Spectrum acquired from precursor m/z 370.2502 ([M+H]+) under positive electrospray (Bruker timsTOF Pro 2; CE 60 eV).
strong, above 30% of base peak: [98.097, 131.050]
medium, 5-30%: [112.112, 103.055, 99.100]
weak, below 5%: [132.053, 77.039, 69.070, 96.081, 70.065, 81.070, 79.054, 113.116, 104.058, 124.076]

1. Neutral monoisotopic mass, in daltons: 369.2416
2. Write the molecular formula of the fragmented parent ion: C22H32N3O2+
3. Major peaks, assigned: 131.050 C9H7O+; 112.112 C7H14N+; 98.097 C6H12N+
4. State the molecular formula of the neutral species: C22H31N3O2
5. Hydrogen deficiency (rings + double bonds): 9
6. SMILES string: C1(CN2CCCCCC2)CCN(C(=O)NCc2coc3ccccc23)CC1
